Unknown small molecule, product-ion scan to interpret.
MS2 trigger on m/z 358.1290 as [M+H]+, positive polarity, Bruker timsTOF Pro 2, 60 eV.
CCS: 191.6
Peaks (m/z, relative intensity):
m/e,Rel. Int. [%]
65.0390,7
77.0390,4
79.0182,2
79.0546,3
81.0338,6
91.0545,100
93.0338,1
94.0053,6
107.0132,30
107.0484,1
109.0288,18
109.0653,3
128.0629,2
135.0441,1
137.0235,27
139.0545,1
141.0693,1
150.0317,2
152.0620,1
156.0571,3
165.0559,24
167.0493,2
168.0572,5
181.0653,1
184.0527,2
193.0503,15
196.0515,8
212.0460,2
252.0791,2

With [M+H]+ as the ion type, we get M = 358.1290 - 1.0073 = 357.1217.
Q: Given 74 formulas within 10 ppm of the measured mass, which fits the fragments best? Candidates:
C19H19NO6 +1.4 ppm, 100%
C20H15N5O2 -2.4 ppm, 100%
C13H20F4N3O2P -3.4 ppm, 97%
C11H22F2N5O2PS +4.9 ppm, 96%
Tied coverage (C19H19NO6 / C20H15N5O2). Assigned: C19H19NO6 | +1.4 ppm | RDBE 11
Diagnostic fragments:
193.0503 C10H9O4+, loss of C9H11NO2
165.0559 C9H9O3+, loss of C10H11NO3
137.0235 C7H5O3+, loss of C12H15NO3
109.0288 C6H5O2+, loss of C13H15NO4
107.0132 C6H3O2+, loss of C13H17NO4
91.0545 C7H7+, loss of C12H13NO6; benzyl/tropylium
77.0390 C6H5+, loss of C13H15NO6; phenyl
Note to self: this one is COc1cc(C(=O)NCC(=O)OCc2ccccc2)cc2c1OCCO2, C19H19NO6.
